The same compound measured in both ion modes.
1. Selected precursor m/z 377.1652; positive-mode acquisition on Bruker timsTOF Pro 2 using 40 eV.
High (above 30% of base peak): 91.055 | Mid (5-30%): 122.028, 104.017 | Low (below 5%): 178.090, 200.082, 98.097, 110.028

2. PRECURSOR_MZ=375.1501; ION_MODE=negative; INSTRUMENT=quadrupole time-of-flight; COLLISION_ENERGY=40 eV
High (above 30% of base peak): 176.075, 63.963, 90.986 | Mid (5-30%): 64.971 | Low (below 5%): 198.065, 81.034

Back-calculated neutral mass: 376.1579 from 377.1652 as [M+H]+, 376.1574 from 375.1501 as [M-H]-.
{"formula": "C18H24N4O3S", "fragments": "from the [M-H]- precursor, 176.075 C7H14NO2S-, 90.986 C2H3O2S-, 64.971 HO2S-, 63.963 O2S-", "smiles": "CC1(C)CCN(C(=O)Nc2cnn(Cc3ccccc3)c2)CCS1(=O)=O"}
